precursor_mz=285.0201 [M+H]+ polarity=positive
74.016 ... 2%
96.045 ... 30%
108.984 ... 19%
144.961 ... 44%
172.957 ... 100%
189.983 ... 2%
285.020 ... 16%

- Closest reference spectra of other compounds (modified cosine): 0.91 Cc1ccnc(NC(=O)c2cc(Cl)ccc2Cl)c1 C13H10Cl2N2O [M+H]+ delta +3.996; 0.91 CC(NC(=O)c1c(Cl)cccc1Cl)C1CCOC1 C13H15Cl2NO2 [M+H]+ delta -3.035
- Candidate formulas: C8H5FN6O3S (+0.1 ppm), C12H10Cl2N2O2 (+3.1 ppm), C10H6ClF5N2 (-4.0 ppm), C13H10F2OS2 (-4.5 ppm); 58 CHNOPSFCl formulas within 10 ppm
- Empirical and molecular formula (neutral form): C12H10Cl2N2O2
- Top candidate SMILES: Cc1cnc(CNC(=O)c2cc(Cl)ccc2Cl)o1
- Which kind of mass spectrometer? Bruker timsTOF Pro 2
- Collision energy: stepped 20/40/60 eV
- Collision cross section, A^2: 160.2
